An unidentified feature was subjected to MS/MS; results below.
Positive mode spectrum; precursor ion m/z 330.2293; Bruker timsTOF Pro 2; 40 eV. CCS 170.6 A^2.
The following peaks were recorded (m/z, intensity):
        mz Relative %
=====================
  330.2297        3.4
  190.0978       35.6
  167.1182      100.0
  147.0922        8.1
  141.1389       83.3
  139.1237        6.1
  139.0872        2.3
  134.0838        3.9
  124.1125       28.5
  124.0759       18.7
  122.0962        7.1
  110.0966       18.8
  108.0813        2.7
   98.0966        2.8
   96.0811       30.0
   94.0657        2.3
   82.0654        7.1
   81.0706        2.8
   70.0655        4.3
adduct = [M+H]+
formula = C18H27N5O
smiles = CN1CCC2CCN(C(=O)NCCc3cnc(C4CC4)nc3)C2C1
